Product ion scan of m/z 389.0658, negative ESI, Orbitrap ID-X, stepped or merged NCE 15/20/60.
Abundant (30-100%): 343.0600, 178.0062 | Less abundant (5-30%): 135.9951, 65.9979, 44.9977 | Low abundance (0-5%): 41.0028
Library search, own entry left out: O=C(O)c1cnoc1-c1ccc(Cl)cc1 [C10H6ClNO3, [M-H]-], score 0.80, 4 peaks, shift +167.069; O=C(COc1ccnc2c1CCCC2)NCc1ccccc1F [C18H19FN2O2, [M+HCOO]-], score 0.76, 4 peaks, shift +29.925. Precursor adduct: [M+HCOO]-. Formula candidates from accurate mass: C16H13ClN4O3 (-0.1 ppm), C16H12F4O4 (+1.2 ppm), C13H17Cl2F3N2O (+1.7 ppm), C10H14F2N2O9 (+2.5 ppm), C15H17ClO7 (+3.8 ppm); 56 CHNOPSFCl formulas within 5 ppm. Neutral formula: C16H13ClN4O3. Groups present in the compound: amide, benzene ring, aryl chloride. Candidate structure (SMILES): Cn1nc(C(=O)NCc2cc(-c3ccc(Cl)cc3)on2)ccc1=O.
